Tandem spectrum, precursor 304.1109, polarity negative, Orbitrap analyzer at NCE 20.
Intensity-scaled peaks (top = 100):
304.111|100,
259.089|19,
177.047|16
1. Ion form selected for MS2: [M-H]-
2. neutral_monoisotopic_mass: 305.1176
3. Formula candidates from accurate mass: C8H16FN9OS (-0.3 ppm), C15H16FN3O3 (+2.0 ppm), C12H20ClF4NO (+4.0 ppm), C14H21ClFNO3 (-4.0 ppm); 19 CHNOPSFCl formulas within 5 ppm
4. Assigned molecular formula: C15H16FN3O3
5. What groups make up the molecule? amide, alcohol, benzene ring, indole, piperidine, aryl fluoride
6. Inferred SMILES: NC(=O)C1(O)CCN(C(=O)c2cc3c(F)cccc3[nH]2)CC1
